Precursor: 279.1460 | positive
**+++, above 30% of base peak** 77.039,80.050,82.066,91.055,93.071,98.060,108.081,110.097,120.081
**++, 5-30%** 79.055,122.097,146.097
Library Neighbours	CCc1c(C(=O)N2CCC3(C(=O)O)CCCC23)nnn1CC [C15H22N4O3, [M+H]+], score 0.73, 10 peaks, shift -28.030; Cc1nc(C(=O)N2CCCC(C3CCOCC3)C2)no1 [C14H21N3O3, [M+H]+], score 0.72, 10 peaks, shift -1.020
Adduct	[M+H]+
Neutral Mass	278.1379
Candidate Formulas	C10H19FN4O4 (-1.1 ppm), C13H18N4O3 (+3.0 ppm), C11H20F2N4S (+3.8 ppm), C11H15FN8 (-5.9 ppm), C12H22O7 (+7.8 ppm); 13 CHNOPSFCl formulas within 10 ppm
Formula	C13H18N4O3
Fragments	120.081 C8H10N+; 108.081 C7H10N+; 98.060 C5H8NO+; 93.071 C7H9+; 91.055 C7H7+; 82.066 C5H8N+; 80.050 C5H6N+; 77.039 C6H5+
Smiles	C12CCCC1(C(=O)O)CCN2C(=O)c1nnn(C)c1C
Name	rac-(3aR,6aS)-1-(1,5-dimethyl-1H-1,2,3-triazole-4-carbonyl)-octahydrocyclopenta[b]pyrrole-3a-carboxylic acid
Instrument	Bruker timsTOF Pro 2
Collision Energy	60 eV
Ccs	161.2
